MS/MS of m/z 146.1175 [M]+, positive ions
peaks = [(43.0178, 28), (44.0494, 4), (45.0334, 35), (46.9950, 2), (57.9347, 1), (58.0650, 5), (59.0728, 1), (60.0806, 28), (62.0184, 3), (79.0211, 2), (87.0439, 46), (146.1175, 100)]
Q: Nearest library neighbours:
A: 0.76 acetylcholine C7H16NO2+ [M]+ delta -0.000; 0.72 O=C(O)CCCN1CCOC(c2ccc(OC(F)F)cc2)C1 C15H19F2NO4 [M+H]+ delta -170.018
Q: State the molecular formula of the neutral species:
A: C7H16NO2+
Q: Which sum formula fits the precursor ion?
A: C7H16NO2+
Q: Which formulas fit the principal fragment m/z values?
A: 87.0439 C4H7O2+; 60.0806 C3H10N+; 58.0650 C3H8N+; 45.0334 C2H5O+; 44.0494 C2H6N+; 43.0178 C2H3O+
Q: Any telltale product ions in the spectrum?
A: 60.0806 = protonated trimethylamine, 58.0650 = dimethyliminium
Q: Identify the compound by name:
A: Gamma-Butyrobetaine
Q: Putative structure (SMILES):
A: C[N+](C)(C)CCCC(=O)O
Q: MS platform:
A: Orbitrap ID-X, MSn scans merged into one pseudo-MS2
Q: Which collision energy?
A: stepped or merged NCE 15/20/40/60
